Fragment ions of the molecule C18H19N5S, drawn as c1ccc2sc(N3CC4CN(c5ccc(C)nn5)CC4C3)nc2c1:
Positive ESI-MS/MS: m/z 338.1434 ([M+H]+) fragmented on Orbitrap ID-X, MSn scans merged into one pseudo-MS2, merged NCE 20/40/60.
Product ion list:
[65.038, 7] C5H5+
[95.060, 15] C5H7N2+
[109.011, 9]
[122.071, 11] C6H8N3+
[136.021, 29] C7H6NS+
[136.087, 6] C7H10N3+
[160.087, 10] C9H10N3+
[162.103, 17] C9H12N3+
[176.118, 8] C10H14N3+
[177.048, 12] C9H9N2S+
[203.064, 6] C11H11N2S+
[338.143, 100] C18H20N5S+
